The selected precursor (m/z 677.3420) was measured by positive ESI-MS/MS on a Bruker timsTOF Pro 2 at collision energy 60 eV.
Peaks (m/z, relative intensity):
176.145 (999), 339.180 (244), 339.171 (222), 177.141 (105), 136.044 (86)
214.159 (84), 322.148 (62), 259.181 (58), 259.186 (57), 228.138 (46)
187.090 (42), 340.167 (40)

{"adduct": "[2M+H]+", "neutral_mass": "338.1664", "formula": "C17H26N2O3S", "groups": "amide; sulfone; primary amine; benzene ring; pyrrolidine", "smiles": "CC1(C)CN(C(=O)C(N)CCS(C)(=O)=O)CC1c1ccccc1"}
